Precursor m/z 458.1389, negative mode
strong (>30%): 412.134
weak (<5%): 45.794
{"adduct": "[M+HCOO]-", "candidate_formulas": "C21H23N3O4S (-0.6 ppm), C16H26F2NO7P (-1.9 ppm), C13H28Cl2F3N5S (+3.0 ppm), C10H26ClF2N7O4S (-4.0 ppm); 87 CHNOPSFCl formulas within 5 ppm", "formula": "C21H23N3O4S", "precursor_ion": "C22H24N3O6S-", "fragments": "412.134 C21H22N3O4S-", "neutral_losses": "CH2O2 (formic acid from the adduct) to 412.134", "smiles": "CN(C)S(=O)(=O)c1ccc(C(=O)Nc2ccc3c(c2)N(C(=O)C2CC2)CC3)cc1", "instrument": "Orbitrap ID-X", "collision_energy": "NCE 15%"}
